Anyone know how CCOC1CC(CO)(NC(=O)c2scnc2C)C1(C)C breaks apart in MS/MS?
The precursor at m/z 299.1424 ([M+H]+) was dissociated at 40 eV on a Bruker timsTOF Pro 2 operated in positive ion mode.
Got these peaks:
Product m/z	73.0112	98.0065	100.0219	110.0970	111.0809	126.0013	143.0276	181.0430	199.0537
Height	12	3	100	2	2	18	30	9	14
ion	-	C4H4NS+	C4H6NS+	C7H12N+	C7H11O+	C5H4NOS+	C5H7N2OS+	C8H9N2OS+	C8H11N2O2S+
Ion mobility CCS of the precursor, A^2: 175.5
